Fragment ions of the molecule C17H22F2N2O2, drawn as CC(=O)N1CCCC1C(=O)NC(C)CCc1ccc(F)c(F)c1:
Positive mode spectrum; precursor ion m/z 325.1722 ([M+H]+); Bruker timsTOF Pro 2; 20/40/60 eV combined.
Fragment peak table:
Intense (> 30 %): m/z 140.0711 / 112.0763 / 70.0652
Moderate (5–30 %): m/z 325.1725
Faint (≤ 5 %): m/z 283.1616
CCS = 168.9
